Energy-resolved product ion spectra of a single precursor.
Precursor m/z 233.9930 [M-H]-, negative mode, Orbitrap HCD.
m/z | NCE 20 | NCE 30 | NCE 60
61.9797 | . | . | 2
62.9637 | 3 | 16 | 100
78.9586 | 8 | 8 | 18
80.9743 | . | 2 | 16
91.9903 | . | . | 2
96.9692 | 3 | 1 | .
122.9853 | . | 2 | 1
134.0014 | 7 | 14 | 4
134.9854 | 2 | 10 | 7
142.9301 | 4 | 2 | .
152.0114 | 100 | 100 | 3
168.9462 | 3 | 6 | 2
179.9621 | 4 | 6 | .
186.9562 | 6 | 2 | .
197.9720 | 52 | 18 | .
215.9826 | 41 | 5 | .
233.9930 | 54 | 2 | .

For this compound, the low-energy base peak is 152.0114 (C3H7NO4P-) and the high-energy base peak is 62.9637 (O2P-).
Assign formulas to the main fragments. 215.9826 C3H8NO6P2-, 197.9720 C3H6NO5P2-, 152.0114 C3H7NO4P-, 134.9854 C3H4O4P-, 134.0014 C3H5NO3P-, 80.9743 H2O3P-, 78.9586 O3P-, 62.9637 O2P-
Which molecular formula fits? C3H11NO7P2
What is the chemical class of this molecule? Organic phosphonic acids and derivatives / Bisphosphonates
What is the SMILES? OP(=O)(O)C(O)(CCN)P(=O)(O)O
What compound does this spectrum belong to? Pamidronic acid
